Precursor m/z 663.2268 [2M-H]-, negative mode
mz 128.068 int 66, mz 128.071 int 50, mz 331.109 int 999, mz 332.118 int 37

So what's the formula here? C17H17FN2O4
Suggested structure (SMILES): O=C(O)C1CCCCN1C(=O)Cc1coc(-c2ccc(F)cc2)n1
Can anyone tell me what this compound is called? 1-{2-[2-(4-fluorophenyl)-1,3-oxazol-4-yl]acetyl}piperidine-2-carboxylic acid
Instrument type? Bruker timsTOF Pro 2
CE: 20/40/60 eV combined
Collision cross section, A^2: 239.7
